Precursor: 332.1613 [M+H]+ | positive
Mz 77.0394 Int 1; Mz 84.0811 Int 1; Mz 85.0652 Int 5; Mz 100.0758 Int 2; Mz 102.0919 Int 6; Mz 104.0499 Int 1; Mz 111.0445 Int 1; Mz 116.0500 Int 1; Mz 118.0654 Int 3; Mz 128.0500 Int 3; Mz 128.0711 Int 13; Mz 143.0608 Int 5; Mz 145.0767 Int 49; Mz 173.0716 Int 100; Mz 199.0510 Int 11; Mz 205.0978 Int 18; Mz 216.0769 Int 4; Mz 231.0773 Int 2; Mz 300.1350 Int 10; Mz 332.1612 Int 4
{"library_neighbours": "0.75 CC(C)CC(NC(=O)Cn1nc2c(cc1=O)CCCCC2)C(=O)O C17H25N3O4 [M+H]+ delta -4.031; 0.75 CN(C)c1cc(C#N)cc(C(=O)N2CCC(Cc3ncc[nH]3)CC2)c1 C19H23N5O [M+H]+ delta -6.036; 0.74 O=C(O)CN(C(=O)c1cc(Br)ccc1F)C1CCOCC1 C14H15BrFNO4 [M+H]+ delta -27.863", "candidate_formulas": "C20H20F3N (-2.3 ppm), C17H21N3O4 (+2.5 ppm), C15H18FN7O (-5.0 ppm); 44 CHNOPSFCl formulas within 10 ppm", "formula": "C17H21N3O4", "fragments": "205.0978 C11H13N2O2+; 199.0510 C11H7N2O2+; 173.0716 C10H9N2O+; 145.0767 C9H9N2+; 128.0711 C6H10NO2+", "name": "methyl 3-{[2-(hydroxymethyl)pyrrolidine-1-carbonyl]amino}-1-methyl-1H-indole-2-carboxylate", "smiles": "N(C(=O)N1CCCC1CO)c1c(C(=O)OC)n(C)c2ccccc12", "instrument": "Bruker timsTOF Pro 2", "collision_energy": "stepped 20/40/60 eV", "ccs": "176.3"}
